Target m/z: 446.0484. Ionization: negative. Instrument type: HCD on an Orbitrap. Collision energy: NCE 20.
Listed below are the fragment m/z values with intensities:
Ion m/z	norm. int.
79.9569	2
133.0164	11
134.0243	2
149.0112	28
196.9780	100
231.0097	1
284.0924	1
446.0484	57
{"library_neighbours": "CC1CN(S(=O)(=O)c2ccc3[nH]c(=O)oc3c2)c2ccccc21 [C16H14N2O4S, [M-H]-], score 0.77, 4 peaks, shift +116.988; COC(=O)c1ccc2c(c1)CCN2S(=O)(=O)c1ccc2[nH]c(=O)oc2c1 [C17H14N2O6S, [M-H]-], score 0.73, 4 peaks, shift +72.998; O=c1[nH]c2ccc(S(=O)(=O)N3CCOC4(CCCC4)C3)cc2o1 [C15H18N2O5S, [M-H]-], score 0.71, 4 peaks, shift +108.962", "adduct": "[M-H]-", "formula": "C19H17N3O6S2", "fragments": "196.9780 C7H3NO4S-", "smiles": "COc1ccc(CN(c2nccs2)S(=O)(=O)c2ccc3[nH]c(=O)oc3c2)c(OC)c1"}
